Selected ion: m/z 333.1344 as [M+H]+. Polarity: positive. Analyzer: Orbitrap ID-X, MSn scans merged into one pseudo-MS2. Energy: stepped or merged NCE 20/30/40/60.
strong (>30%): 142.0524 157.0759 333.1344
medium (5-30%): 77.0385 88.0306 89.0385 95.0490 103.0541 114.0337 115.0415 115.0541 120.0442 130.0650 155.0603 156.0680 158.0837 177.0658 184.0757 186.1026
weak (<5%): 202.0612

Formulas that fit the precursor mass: C19H16N4O2 (-0.6 ppm), C10H18FN8O2P (-0.9 ppm), C13H22Cl2N6 (-3.5 ppm), C13H27Cl2FN2S (+4.6 ppm); 35 CHNOPSFCl formulas within 5 ppm. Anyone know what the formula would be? C19H16N4O2. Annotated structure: Cn1cc(C=NNC(=O)COc2ccccc2C#N)c2ccccc21.
